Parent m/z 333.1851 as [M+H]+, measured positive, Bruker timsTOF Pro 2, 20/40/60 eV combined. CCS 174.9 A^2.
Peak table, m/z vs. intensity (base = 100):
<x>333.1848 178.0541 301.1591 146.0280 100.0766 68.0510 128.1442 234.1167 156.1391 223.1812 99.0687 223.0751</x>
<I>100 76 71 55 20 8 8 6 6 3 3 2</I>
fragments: 301.1591 C14H25N2O3S+; 178.0541 C6H12NO3S+; 146.0280 C5H8NO2S+; 100.0766 C5H10NO+; 68.0510 C4H6N+
formula: C15H28N2O4S
groups: amide; methoxy; sulfonamide; piperidine; pyrrolidine
smiles: CCCC1CCCCN1C(=O)C1CC(OC)CN1S(C)(=O)=O
name: 1-[(2R,4S)-1-methanesulfonyl-4-methoxypyrrolidine-2-carbonyl]-2-propylpiperidine
